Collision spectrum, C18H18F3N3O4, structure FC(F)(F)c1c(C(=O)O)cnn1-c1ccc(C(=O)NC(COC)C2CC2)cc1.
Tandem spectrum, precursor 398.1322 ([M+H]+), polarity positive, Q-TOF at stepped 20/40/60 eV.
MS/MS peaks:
**tall** 283.0340 300.0607 366.1072 398.1342
**medium** 99.0810 255.0381 282.0495
**short** 159.0357 167.0423 170.0245 191.0425 209.0325 217.0417 235.0320 237.0283 257.0541
Collision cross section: 194.7
